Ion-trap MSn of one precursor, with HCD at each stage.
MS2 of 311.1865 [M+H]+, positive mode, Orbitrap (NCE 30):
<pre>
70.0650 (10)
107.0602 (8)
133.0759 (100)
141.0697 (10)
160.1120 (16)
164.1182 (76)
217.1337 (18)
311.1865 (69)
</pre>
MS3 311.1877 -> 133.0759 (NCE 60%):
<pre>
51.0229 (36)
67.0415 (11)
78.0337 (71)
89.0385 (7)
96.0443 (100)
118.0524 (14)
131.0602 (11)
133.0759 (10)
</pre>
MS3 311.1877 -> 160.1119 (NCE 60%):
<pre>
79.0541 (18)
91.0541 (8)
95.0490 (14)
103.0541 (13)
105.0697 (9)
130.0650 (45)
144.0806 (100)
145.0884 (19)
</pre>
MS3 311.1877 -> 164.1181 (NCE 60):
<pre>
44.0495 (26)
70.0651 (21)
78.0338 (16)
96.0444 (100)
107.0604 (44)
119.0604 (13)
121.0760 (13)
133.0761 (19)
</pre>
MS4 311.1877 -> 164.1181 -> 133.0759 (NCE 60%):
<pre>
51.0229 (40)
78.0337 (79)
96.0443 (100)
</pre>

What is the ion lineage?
C18H23N4O+ -(C10H14N2O)-> C8H9N2+
C18H23N4O+ -(C9H9NO)-> C9H14N3+ -(CH5N)-> C8H9N2+
Formula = C18H22N4O
Smiles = Cc1ccc(NC(=O)N(C)C2CN(c3ccccn3)C2)cc1C
